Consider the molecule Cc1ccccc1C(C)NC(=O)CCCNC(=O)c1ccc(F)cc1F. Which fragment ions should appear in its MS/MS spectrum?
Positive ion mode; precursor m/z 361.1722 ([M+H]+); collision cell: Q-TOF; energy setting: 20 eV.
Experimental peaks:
119.0864  100; 141.0154  48 [C7H3F2O+]; 226.0681  74 [C11H10F2NO2+]; 243.0949  65 [C11H13F2N2O2+]; 361.1736  10 [C20H23F2N2O2+]
CCS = 190.3
